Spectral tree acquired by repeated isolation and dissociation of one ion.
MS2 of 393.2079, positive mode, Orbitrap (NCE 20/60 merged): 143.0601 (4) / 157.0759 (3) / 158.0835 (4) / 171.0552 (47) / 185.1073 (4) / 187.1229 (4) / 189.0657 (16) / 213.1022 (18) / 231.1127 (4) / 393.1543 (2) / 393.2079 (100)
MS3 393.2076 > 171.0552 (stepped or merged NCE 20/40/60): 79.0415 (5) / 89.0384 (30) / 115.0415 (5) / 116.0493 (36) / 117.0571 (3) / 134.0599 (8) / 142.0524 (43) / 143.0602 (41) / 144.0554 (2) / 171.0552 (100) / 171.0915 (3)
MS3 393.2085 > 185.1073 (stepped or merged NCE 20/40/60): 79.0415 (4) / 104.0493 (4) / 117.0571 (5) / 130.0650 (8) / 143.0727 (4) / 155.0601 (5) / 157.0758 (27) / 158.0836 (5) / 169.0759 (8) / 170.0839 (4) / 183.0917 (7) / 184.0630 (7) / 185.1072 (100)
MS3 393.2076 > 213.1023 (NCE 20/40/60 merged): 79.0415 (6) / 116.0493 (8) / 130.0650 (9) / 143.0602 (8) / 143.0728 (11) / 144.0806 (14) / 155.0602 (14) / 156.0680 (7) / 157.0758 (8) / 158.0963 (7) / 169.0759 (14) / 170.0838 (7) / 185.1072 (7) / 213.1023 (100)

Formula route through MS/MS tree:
C23H26FN4O+ -(C13H19FN2)-> C10H7N2O+
C23H26FN4O+ -(C11H13FN2O)-> C12H13N2+
C23H26FN4O+ -(C10H13FN2)-> C13H13N2O+
adduct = [M+H]+
formula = C23H25FN4O
smiles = CCCn1cc(-c2ccncc2)cc1C(=O)N1CCN(c2ccc(F)cc2)CC1
name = 1-(4-FLUOROPHENYL)-4-[1-PROPYL-4-(PYRIDIN-4-YL)-1H-PYRROLE-2-CARBONYL]PIPERAZINE
